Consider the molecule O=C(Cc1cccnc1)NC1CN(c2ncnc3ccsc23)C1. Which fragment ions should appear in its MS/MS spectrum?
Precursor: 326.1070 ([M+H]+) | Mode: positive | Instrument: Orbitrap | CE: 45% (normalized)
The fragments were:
56.049|14 (C3H6N+)
92.049|13 (C6H6N+)
94.065|7 (C6H8N+)
120.044|18 (C7H6NO+)
135.001|5 (C6H3N2S+)
152.028|15 (C6H6N3S+)
164.028|25 (C7H6N3S+)
190.043|100 (C9H8N3S+)
207.070|17 (C9H11N4S+)
208.054|7
233.049|53 (C10H9N4OS+)
326.107|8 (C16H16N5OS+)
